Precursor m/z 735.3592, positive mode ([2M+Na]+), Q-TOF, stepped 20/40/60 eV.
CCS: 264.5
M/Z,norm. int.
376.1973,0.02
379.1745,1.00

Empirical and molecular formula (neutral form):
C19H24N4O3
Fragment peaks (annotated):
379.1745 C19H24N4NaO3+
